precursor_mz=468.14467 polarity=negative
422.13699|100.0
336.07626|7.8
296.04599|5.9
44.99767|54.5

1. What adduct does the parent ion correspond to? [M+HCOO]-
2. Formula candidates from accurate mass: C17H19F2N7O4 (-0.5 ppm), C22H22ClN5O2 (+0.6 ppm), C14H28F2NO9P (-1.2 ppm), C14H20F3N7O5 (-3.2 ppm); 88 CHNOPSFCl formulas within 5 ppm
3. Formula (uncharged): C22H22ClN5O2
4. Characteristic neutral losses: CH2O2 (formic acid from the adduct) to 422.13699
5. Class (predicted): 1,4-benzodiazepines
6. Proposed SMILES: CCNC(=O)CC1N=C(c2ccc(Cl)cc2)c2cc(OC)ccc2-n2c(C)nnc21
7. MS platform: Orbitrap ID-X
8. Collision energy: 20% (normalized)
